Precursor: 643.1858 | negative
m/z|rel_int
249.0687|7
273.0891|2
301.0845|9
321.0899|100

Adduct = [2M-H]-
Formula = C15H15FN2O5
Rdbe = 9
Groups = carboxylic acid, amide, benzene ring, aryl fluoride
Name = 2-[4-(2,4-dimethyl-1,3-oxazole-5-amido)-2-fluorophenoxy]propanoic acid
Smiles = Cc1nc(C)c(C(=O)Nc2ccc(OC(C)C(=O)O)c(F)c2)o1
Instrument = Bruker timsTOF Pro 2
Collision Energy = 20 eV
Ccs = 236.1
